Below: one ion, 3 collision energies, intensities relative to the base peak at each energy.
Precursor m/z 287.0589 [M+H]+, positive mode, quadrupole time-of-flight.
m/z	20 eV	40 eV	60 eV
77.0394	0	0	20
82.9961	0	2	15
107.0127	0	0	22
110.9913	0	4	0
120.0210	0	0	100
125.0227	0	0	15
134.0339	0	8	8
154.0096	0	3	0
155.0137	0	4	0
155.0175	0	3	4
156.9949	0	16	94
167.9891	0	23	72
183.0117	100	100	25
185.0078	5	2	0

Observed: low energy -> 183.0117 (C8H7O3S+) base peak; high energy -> 120.0210 (C7H4O2+) base peak.
formula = C12H14O6S
smiles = COC(=O)CCS(=O)(=O)c1ccc2c(c1)OCCO2
